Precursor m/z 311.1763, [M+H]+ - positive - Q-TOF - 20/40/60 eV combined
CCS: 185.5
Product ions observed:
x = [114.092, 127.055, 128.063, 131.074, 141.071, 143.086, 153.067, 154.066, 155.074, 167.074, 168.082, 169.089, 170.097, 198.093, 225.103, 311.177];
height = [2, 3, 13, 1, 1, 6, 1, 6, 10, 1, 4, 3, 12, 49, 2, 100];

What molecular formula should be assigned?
C19H22N2O2
Give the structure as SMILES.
Cc1ccc(-c2cncc(C(=O)N3CCC(C)(O)CC3)c2)cc1
